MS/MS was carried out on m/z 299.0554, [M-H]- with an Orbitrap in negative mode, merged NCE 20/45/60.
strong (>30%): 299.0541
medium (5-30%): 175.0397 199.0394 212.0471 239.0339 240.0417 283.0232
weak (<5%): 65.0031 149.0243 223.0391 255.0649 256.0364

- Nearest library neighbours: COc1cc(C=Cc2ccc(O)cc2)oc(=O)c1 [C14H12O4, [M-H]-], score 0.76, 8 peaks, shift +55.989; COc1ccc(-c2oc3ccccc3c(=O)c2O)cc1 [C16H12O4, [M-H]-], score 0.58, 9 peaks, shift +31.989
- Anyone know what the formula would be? C16H12O6
- Which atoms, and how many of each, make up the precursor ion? C16H11O6-
- How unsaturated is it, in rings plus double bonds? 11
- Class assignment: Isoflavonoids / Isoflav-2-enes
- Pathway, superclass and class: Shikimates and Phenylpropanoids > Isoflavonoids > Isoflavones
- Which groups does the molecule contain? phenol; methoxy; benzene ring
- Common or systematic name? Barpisoflavone A
- Translate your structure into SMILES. COc1cc(O)cc2occ(-c3ccc(O)cc3O)c(=O)c12
- Common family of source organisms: Fabaceae
